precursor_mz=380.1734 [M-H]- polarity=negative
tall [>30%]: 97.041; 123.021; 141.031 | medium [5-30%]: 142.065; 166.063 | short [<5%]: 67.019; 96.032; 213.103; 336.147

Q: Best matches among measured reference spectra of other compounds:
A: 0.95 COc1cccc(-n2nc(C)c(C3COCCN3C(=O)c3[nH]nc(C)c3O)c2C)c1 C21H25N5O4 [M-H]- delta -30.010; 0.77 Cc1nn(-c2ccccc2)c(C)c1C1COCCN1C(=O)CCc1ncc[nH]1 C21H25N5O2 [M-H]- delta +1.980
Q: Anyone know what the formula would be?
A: C20H23N5O3
Q: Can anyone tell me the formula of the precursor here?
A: C20H22N5O3-
Q: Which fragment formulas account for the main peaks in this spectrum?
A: 213.103 C13H13N2O-, 166.063 C7H8N3O2-, 142.065 C10H8N-, 123.021 C5H3N2O2-, 97.041 C4H5N2O-
Q: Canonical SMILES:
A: Cc1n[nH]c(C(=O)N2CCOCC2c2c(C)nn(-c3ccccc3)c2C)c1O
Q: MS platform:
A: Bruker timsTOF Pro 2
Q: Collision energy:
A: 40 eV
Q: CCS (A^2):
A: 196.7
